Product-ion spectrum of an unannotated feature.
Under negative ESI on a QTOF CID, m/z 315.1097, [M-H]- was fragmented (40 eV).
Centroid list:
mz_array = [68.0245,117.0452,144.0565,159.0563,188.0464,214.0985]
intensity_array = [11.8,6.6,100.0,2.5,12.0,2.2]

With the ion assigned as [M-H]-, the free molecule has mass 315.1097 + 1.0073 = 316.1170.
formula_candidates=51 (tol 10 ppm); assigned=C15H16N4O4; error=-0.6 ppm; rdbe=10
Proposed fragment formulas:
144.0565 C8H6N3-, loss of C7H9NO4
68.0245 C2H2N3-, loss of C13H13NO4
Pieces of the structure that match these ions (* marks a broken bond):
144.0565 *c1cccc(-n2cncn2)c1
68.0245 *n1cncn1
Correct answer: O=C(O)CC1CN(C(=O)c2cccc(-n3cncn3)c2)CCO1 with formula C15H16N4O4
